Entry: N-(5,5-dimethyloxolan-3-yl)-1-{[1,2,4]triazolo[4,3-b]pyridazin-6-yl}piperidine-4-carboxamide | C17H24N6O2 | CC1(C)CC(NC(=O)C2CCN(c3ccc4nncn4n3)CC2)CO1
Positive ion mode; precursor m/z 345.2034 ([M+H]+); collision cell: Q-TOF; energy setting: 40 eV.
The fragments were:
(345.2040, 836) C17H25N6O2+
(327.1935, 90) C17H23N6O+
(289.1421, 107) C13H17N6O2+
(271.1314, 179) C13H15N6O+
(247.1315, 483) C11H15N6O+
(230.1043, 747) C11H12N5O+
(202.1094, 999) C10H12N5+
(148.0623, 604) C6H6N5+
(121.0514, 164) C5H5N4+
(82.0660, 119) C5H8N+
(81.0703, 109) C6H9+
CCS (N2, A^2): 184.5
